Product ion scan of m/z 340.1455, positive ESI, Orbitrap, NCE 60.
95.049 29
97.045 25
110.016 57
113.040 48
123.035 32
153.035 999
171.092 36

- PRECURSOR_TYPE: [M+H]+
- Composition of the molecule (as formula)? C19H18FN3O2
- Moieties: amide; methoxy; benzene ring; pyrazole; aryl fluoride
- What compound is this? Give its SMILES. COc1ccc(C(=O)NCCc2ccn(-c3ccccc3)n2)c(F)c1
